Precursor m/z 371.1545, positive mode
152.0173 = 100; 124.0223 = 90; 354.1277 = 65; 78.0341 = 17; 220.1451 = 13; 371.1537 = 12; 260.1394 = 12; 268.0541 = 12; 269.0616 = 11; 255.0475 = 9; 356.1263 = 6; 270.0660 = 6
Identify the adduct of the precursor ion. [M+H]+
Elemental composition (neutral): C19H22N4O2S
What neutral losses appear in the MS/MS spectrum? H3N (ammonia) to 354.1277
functional_groups: amide, nitrile, thioether, pyridine
Inferred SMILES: Cc1c(C#N)c(NC(=O)CSc2ccccn2)n(CC2CCCO2)c1C
MS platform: Bruker timsTOF Pro 2
Energy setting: stepped 20/40/60 eV
Collision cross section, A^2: 188.8
